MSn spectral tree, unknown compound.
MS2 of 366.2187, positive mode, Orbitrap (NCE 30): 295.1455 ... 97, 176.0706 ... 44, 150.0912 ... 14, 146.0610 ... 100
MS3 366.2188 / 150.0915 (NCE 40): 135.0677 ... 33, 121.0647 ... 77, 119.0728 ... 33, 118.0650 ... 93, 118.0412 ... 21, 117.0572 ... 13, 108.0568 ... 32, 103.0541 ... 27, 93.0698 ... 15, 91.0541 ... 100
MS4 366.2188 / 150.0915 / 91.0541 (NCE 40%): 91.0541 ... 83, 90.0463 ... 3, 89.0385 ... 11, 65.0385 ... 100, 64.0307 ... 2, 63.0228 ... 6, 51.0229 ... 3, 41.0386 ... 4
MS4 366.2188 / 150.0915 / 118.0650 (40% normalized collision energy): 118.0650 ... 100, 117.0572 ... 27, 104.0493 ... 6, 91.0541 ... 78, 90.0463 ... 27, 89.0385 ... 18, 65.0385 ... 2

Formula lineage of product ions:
C19H29FN3O3+, minus C10H17FN2O2 gives C9H12NO+, minus C2H5NO gives C7H7+
C19H29FN3O3+, minus C10H17FN2O2 gives C9H12NO+, minus CH4O gives C8H8N+
{"adduct": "[M+H]+", "formula": "C19H28FN3O3", "smiles": "COc1ccccc1C(CNC(=O)N1CCC(F)(CO)C1)N1CCCC1"}
